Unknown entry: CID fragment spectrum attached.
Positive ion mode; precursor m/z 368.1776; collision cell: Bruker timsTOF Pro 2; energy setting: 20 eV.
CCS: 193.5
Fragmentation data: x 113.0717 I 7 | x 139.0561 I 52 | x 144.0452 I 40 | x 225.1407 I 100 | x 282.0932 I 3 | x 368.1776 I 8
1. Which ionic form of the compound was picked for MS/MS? [M+H]+
2. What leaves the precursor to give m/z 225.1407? C9H5NO
3. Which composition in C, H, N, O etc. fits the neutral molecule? C21H22FN3O2
4. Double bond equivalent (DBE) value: 12
5. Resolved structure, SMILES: COc1ccc(CN2CCN(C(=O)c3c[nH]c4ccccc34)CC2)cc1F
